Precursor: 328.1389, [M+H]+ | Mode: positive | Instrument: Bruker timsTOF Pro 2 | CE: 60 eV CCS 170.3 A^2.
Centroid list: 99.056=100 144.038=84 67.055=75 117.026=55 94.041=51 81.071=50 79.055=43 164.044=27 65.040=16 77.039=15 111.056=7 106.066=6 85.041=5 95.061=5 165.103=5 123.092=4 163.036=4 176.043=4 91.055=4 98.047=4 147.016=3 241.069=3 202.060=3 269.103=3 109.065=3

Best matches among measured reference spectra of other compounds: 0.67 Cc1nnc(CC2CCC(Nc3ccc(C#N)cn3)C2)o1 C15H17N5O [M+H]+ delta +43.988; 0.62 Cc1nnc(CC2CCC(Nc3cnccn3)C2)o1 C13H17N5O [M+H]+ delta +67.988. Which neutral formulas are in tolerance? C14H16F3N5O (+2.8 ppm), C13H27Cl2N3S (+4.1 ppm), C13H20F3NO5 (+6.9 ppm), C9H23ClN7O2P (-7.1 ppm), C11H20F3N5OS (-7.5 ppm); 40 CHNOPSFCl formulas within 10 ppm. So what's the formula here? C14H16F3N5O. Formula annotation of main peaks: 164.044 C5H5F3N3+; 111.056 C5H7N2O+; 99.056 C4H7N2O+; 81.071 C6H9+; 67.055 C5H7+. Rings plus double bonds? 8. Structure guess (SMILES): Cc1nnc(CC2CCC(Nc3nccc(C(F)(F)F)n3)C2)o1.
